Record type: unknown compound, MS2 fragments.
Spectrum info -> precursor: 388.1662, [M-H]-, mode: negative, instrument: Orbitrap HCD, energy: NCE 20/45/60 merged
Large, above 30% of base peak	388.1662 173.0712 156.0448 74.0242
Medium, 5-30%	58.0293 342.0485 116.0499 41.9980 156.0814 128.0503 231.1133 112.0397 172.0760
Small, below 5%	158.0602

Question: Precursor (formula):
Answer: C23H22N3O3-
Question: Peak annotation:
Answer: 173.0712 C10H9N2O-; 156.0448 C10H6NO-; 74.0242 C2H4NO2-
Question: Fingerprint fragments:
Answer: 41.9980 = cyanate
Question: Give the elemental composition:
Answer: C23H23N3O3
Question: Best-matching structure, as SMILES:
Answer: O=C1COCC(CC2CN(C(=O)Cn3ccc4ccccc43)c3ccccc32)N1
